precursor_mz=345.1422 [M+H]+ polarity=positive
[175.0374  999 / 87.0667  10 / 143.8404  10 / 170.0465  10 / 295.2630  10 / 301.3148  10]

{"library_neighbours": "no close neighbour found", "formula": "C16H19F3N2O3", "precursor_ion": "C16H20F3N2O3+", "rdbe": "7", "groups": "amide, lactam, benzene ring, trifluoromethyl", "name": "(2R)-5-oxo-N-{[4-(propan-2-yloxy)-2-(trifluoromethyl)phenyl]methyl}pyrrolidine-2-carboxamide", "smiles": "CC(C)Oc1ccc(CNC(=O)C2CCC(=O)N2)c(C(F)(F)F)c1", "instrument": "Bruker timsTOF Pro 2", "collision_energy": "40 eV"}
